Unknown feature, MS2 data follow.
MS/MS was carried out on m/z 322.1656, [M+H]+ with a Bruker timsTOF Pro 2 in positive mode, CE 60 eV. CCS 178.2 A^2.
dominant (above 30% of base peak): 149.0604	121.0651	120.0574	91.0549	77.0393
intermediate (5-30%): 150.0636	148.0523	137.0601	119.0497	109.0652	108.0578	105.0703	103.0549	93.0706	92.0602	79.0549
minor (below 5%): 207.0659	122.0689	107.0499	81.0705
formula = C17H23NO5
smiles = Cc1cc(C(=O)N2CCOCCC2C)cc(C)c1OCC(=O)O
